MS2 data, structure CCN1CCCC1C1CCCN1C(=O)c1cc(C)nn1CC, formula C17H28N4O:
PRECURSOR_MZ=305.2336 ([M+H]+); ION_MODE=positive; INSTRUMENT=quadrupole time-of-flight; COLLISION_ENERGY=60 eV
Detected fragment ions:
|M/Z|Relative intensity|annotation|
|---|---|---|
|70.065|2.5|C4H8N+|
|77.039|3.9|C6H5+|
|79.054|4.7|C6H7+|
|83.060|2.2|C4H7N2+|
|91.054|2.9|C7H7+|
|96.081|5.4|C6H10N+|
|98.097|12.7|C6H12N+|
|109.040|100.0|C5H5N2O+|
|124.112|3.6|C8H14N+|
|137.071|20.7|C7H9N2O+|
CCS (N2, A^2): 175.6
